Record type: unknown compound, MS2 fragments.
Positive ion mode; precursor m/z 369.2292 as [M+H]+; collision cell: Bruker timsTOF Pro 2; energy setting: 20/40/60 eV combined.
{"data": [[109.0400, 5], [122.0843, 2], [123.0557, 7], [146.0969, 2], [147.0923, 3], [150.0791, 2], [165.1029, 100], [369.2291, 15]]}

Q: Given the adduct [M+H]+, what is the neutral mass? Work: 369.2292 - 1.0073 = 368.2219 Da.
Neutral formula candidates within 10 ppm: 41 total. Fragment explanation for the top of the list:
C18H29FN4O3 -1.2 ppm, 100%
C21H28N4O2 +1.9 ppm, 100%
C19H33N2O3P -2.6 ppm, 100%
C20H33ClN2O2 -3.1 ppm, 100%
C14H25FN10O +6.1 ppm, 100%
Tie-break: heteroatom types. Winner C21H28N4O2 (+1.9 ppm, RDBE 10); runner-up C18H29FN4O3 needs more element kinds.
Consistent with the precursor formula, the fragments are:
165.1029 C9H13N2O+, loss of C12H16N2O
123.0557 C6H7N2O+, loss of C15H22N2O
109.0400 C5H5N2O+, loss of C16H24N2O
So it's CN(C(=O)c1cn(C)nc1C(C)(C)C)C1CCCN(c2ccccc2)C1=O, which fits C21H28N4O2.
